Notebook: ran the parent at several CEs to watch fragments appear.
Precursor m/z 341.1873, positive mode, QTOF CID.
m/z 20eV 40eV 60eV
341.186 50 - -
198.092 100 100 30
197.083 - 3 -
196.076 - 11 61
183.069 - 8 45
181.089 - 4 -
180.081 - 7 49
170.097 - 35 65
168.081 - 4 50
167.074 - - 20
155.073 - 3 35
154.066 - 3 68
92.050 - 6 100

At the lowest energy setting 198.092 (C13H12NO+) is the base peak; at the highest, 92.050 (C6H6N+) is.
- Ionized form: [M+H]+
- What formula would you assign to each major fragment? 198.092 C13H12NO+; 196.076 C13H10NO+; 183.069 C12H9NO+; 180.081 C13H10N+; 170.097 C12H12N+; 168.081 C12H10N+; 167.074 C12H9N+; 154.066 C11H8N+
- Neutral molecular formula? C20H24N2O3
- Compound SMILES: c1ccc(COc2cccc(CN3CCOCC34CCOC4)c2)nc1
